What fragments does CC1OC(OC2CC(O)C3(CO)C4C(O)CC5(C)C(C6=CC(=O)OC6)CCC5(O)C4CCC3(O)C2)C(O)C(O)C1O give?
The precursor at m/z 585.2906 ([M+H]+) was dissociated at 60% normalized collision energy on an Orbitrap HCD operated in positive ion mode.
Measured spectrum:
Dominant [above 30% of base peak] at m/z 157.1011 [C12H13+]; 129.0697 [C10H9+]; 143.0854 [C11H11+]; 71.0489 [C4H7O+]; 141.0698 [C11H9+]; 131.0854 [C10H11+]; 85.0281 [C4H5O2+].
Intermediate [5-30%] at m/z 117.0697 [C9H9+]; 145.1009 [C11H13+]; 91.0539 [C7H7+]; 159.0805 [C11H11O+]; 105.0696 [C8H9+].
